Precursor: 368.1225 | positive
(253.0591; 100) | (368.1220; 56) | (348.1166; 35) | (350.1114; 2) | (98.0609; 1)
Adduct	[M+H]+
Formula	C17H16F3N3O3
Fragments	348.1166 C17H16F2N3O3+, 253.0591 C12H8F3N2O+
Rdbe	10
Groups	carboxylic acid, amide, benzene ring, pyrrolidine, pyrazole, trifluoromethyl
Name	1-[1-(2-methylphenyl)-5-(trifluoromethyl)-1H-pyrazole-4-carbonyl]pyrrolidine-3-carboxylic acid
Smiles	Cc1ccccc1-n1ncc(C(=O)N2CCC(C(=O)O)C2)c1C(F)(F)F
Instrument	Bruker timsTOF Pro 2
Collision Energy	20 eV
Ccs	178.6
